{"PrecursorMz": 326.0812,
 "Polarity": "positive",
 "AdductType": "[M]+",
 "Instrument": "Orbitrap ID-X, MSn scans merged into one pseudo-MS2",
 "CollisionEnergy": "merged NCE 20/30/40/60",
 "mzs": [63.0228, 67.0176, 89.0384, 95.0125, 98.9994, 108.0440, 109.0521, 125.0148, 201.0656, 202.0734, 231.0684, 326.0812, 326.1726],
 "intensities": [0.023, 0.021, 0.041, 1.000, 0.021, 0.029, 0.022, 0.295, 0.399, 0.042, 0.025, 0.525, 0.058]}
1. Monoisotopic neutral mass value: 326.0822
2. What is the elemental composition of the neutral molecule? C18H15ClN2O2
3. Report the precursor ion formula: C18H15ClN2O2+
4. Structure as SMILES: O=C(Nc1ccc(NCc2ccc(Cl)cc2)cc1)c1ccco1
